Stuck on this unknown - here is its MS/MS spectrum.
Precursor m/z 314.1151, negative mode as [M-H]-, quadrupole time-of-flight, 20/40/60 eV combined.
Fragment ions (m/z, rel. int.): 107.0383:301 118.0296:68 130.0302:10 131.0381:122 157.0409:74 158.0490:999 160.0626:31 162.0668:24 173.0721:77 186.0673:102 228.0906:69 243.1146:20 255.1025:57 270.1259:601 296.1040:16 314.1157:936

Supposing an [M-H]- ion, M works out to 314.1151 + 1.0073 = 315.1224 Da.
10 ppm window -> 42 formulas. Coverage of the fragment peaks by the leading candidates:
C9H17N9O2S -0.7 ppm, 86%
C9H23ClN5O3P -1.0 ppm, 79%
C16H17N3O4 +1.5 ppm, 96%
C13H18FN3O5 -2.1 ppm, 85%
C10H18N7O3P +4.8 ppm, 75%
Chosen: C16H17N3O4. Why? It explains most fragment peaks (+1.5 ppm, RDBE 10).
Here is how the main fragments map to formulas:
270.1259 C15H16N3O2-, loss of carbon dioxide (CO2)
228.0906 C13H12N2O2-, loss of C3H4NO2
186.0673 C10H8N3O-, loss of C6H8O3
173.0721 C10H9N2O-, loss of C6H7NO3
158.0490 C9H6N2O-, loss of C7H10NO3
157.0409 C9H5N2O-, loss of C7H11NO3
107.0383 C6H5NO-, loss of C10H11N2O3
Proposed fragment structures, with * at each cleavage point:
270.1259 *C1CC1C(=O)NCc1ccn(-c2ccc(OC)cc2)n1
186.0673 *NCc1ccn(-c2ccc(O*)cc2)n1
173.0721 *c1ccn(-c2ccc(OC)cc2)n1
158.0490 *Oc1ccc(-n2ccc(*)n2)cc1
The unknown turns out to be 2-({[1-(4-methoxyphenyl)-1H-pyrazol-3-yl]methyl}carbamoyl)cyclopropane-1-carboxylic acid; its formula is C16H17N3O4 and its SMILES is COc1ccc(-n2ccc(CNC(=O)C3CC3C(=O)O)n2)cc1.
